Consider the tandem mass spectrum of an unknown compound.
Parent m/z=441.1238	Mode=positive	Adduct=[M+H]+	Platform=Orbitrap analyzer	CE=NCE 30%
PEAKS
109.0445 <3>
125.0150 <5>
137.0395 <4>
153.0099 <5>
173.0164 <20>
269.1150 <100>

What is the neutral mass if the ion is [M+H]+? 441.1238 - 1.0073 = 440.1165 Da.
Accurate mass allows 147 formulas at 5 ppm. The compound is C21H18ClFN6O2 (+0.3 ppm, 15 rings plus double bonds).
Annotated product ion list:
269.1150 C13H13N6O+, loss of C8H6ClFO
173.0164 C8H7ClFO+, loss of C13H12N6O
153.0099 C8H6ClO+, loss of C13H13FN6O
137.0395 C8H6FO+, loss of C13H13ClN6O
125.0150 C7H6Cl+, loss of C14H13FN6O2; chlorobenzyl
For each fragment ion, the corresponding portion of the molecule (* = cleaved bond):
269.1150 *n1ccc(-c2ccnc(Nc3ccnn3C)n2)cc1=O
173.0164 *C(CO)c1ccc(Cl)c(F)c1
153.0099 *c1cc(C(*)CO)ccc1Cl
137.0395 *c1ccc(C(*)CO)cc1F
The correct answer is Ravoxertinib, C21H18ClFN6O2, SMILES Cn1nccc1Nc1nccc(-c2ccn(C(CO)c3ccc(Cl)c(F)c3)c(=O)c2)n1.
Superclass/class: Diazines / Pyrimidines and pyrimidine derivatives
